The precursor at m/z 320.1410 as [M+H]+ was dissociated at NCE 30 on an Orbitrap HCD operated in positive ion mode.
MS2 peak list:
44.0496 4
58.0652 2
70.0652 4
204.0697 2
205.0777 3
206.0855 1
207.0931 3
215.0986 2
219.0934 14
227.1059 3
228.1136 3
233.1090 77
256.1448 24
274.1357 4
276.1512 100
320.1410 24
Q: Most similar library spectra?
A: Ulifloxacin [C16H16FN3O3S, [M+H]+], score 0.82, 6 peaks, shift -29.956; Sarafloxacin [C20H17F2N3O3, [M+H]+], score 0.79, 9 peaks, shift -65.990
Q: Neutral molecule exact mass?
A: 319.1332
Q: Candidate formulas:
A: C9H24ClFN5O2P (-0.9 ppm), C16H18FN3O3 (+1.6 ppm), C12H17N9S (+3.0 ppm), C13H25ClF3NS (-3.5 ppm), C13H22ClF4NO (+3.5 ppm); 21 CHNOPSFCl formulas within 5 ppm
Q: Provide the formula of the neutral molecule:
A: C16H18FN3O3
Q: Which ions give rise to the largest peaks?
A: 276.1512 C15H19FN3O+, 274.1357 C15H17FN3O+, 256.1448 C15H18N3O+, 233.1090 C13H14FN2O+, 219.0934 C12H12FN2O+
Q: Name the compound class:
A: Quinoline carboxylic acids
Q: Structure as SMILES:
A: CCn1cc(C(=O)O)c(=O)c2cc(F)c(N3CCNCC3)cc21
Q: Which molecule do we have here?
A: norfloxacin
